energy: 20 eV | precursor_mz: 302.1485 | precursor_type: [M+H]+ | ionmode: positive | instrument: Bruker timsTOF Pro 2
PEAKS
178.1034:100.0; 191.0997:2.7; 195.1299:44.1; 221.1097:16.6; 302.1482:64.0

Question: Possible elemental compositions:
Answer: C16H22ClF2N (+1.1 ppm), C13H23ClF3NO (-2.7 ppm), C14H18F3N3O (+3.4 ppm), C17H17F2N3 (+7.2 ppm); 29 CHNOPSFCl formulas within 10 ppm
Question: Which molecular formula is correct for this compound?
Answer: C14H18F3N3O
Question: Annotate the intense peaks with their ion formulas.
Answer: 221.1097 C12H14FN2O+, 195.1299 C8H17F2N2O+, 178.1034 C8H14F2NO+
Question: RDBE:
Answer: 6
Question: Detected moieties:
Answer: aniline nitrogen, urea, benzene ring, piperidine, aryl fluoride
Question: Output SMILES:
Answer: O=C(NCC(F)F)NC1CCCN(c2ccccc2F)C1
